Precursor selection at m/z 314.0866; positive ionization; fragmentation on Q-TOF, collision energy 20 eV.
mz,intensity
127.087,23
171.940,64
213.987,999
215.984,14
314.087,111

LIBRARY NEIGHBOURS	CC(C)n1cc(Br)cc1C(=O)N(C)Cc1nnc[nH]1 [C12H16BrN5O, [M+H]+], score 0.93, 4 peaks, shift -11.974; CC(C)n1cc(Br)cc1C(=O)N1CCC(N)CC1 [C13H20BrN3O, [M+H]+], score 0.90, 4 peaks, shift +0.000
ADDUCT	[M+H]+
NEUTRAL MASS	313.0790
FORMULA	C13H20BrN3O
GROUPS	amide; secondary amine; piperazine; aryl bromide
SMILES	CC1CNCCN1C(=O)c1cc(Br)cn1C(C)C
